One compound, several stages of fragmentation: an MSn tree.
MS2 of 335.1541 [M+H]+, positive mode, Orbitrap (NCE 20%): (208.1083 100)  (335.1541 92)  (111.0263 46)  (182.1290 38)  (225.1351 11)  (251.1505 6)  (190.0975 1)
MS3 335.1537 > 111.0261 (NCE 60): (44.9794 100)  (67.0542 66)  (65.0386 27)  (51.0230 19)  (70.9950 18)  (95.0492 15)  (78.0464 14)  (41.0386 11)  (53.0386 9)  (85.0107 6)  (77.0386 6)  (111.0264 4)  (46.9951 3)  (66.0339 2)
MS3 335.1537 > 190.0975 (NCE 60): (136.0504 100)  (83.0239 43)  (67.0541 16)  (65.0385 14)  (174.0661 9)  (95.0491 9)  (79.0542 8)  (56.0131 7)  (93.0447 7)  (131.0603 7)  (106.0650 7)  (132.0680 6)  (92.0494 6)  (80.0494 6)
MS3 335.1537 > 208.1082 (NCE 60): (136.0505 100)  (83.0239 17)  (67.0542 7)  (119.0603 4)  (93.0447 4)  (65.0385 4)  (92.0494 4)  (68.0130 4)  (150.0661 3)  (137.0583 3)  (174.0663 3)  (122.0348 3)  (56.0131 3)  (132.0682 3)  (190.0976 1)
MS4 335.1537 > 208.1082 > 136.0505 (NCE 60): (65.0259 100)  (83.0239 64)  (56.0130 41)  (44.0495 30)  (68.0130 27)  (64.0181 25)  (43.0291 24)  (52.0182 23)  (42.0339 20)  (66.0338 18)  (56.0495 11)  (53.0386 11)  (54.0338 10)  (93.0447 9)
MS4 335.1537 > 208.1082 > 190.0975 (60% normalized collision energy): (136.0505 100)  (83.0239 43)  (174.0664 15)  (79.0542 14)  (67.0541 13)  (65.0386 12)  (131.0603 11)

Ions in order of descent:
C16H23N4O2S+ -(C10H16N4O2)-> C6H7S+
C16H23N4O2S+ -(C6H11NOS)-> C10H12N3O+
C16H23N4O2S+ -(C6H9NS)-> C10H14N3O2+ -(C4H8O)-> C6H6N3O+
C16H23N4O2S+ -(C6H9NS)-> C10H14N3O2+ -(H2O)-> C10H12N3O+
From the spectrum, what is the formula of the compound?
C16H22N4O2S
Canonical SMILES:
CC(NC(=O)Nc1cc(C2CCCOC2)nn1C)c1cccs1
